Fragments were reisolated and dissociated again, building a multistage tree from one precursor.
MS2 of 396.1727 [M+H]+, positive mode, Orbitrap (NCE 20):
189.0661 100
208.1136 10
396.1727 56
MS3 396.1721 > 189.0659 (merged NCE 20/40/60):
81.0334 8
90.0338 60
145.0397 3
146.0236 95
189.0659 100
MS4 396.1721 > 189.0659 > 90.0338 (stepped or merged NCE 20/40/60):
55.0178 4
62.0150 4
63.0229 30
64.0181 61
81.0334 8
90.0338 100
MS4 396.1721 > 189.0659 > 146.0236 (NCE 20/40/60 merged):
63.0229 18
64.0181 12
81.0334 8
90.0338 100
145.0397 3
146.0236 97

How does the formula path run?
C22H23FN3O3+ -(C12H14FNO)-> C10H9N2O2+ -(C4H5NO2)-> C6H4N+
C22H23FN3O3+ -(C12H14FNO)-> C10H9N2O2+ -(C2H5N)-> C8H4NO2+
Formula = C22H22FN3O3
Class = Carbonyl compounds
Smiles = O=C(c1ccc(F)cc1)C1CCN(CCn2c(=O)[nH]c3ccccc3c2=O)CC1
Name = Ketanserin
